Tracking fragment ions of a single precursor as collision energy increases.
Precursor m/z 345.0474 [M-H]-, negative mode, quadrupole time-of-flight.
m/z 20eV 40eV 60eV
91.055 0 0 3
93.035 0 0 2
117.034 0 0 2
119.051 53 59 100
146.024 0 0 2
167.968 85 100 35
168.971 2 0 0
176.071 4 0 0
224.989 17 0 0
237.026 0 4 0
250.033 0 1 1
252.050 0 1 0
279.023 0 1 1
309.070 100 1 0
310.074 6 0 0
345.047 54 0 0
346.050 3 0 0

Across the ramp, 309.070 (C17H13N2O2S-) is the base peak at the low end and 119.051 (C8H7O-) at the high end.
FRAGMENTS: 309.070 C17H13N2O2S-; 224.989 C9H6ClN2OS-; 167.968 C7H3ClNS-; 119.051 C8H7O-
FORMULA: C17H15ClN2O2S
SMILES: CC(c1cccc(O)c1)N(C)C(=O)c1sc2ncccc2c1Cl
